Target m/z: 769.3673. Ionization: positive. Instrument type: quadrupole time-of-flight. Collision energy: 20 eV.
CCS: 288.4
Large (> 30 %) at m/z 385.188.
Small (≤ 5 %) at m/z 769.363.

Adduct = [2M+H]+
Formula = C20H24N4O4
